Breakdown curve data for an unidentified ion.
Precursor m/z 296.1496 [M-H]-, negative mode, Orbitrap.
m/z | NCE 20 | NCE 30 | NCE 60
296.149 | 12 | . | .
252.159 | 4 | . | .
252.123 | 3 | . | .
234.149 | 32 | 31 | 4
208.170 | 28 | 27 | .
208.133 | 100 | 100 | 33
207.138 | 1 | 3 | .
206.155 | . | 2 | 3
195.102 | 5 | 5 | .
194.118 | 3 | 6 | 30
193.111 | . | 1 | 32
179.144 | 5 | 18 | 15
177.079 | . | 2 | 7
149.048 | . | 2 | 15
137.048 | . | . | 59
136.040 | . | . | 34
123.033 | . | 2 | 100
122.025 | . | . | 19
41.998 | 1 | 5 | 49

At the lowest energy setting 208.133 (C12H18NO2-) is the base peak; at the highest, 123.033 (C6H5NO2-) is.
What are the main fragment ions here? 234.149 C14H20NO2-; 208.170 C13H22NO-; 208.133 C12H18NO2-; 194.118 C11H16NO2-; 193.111 C11H15NO2-; 149.048 C8H7NO2-; 137.048 C7H7NO2-; 136.040 C7H6NO2-. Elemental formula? C15H23NO5. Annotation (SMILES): CCCCCCC1=C(C)C(=O)N(C(C(=O)O)C(C)O)C1=O.
